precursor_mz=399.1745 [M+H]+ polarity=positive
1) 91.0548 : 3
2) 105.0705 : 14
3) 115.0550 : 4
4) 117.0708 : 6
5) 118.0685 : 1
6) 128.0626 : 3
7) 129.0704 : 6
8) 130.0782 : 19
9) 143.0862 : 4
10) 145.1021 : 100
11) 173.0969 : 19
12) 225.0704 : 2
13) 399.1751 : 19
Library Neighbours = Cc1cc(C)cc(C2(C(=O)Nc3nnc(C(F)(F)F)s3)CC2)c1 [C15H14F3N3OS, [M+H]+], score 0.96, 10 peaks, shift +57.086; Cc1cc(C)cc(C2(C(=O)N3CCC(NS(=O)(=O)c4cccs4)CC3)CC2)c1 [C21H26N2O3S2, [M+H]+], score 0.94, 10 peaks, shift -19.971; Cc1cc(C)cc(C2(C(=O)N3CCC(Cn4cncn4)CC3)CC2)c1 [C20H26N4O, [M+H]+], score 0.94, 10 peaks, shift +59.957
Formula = C22H26N2O3S
Fragments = 173.0969 C12H13O+; 145.1021 C11H13+; 130.0782 C10H10+
Diagnostic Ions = 91.0548 = benzyl/tropylium
Smiles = C1CN(S(C)(=O)=O)c2ccccc2CN1C(=O)C1(c2cc(C)cc(C)c2)CC1
Instrument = Bruker timsTOF Pro 2
Collision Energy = stepped 20/40/60 eV
Ccs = 191.6
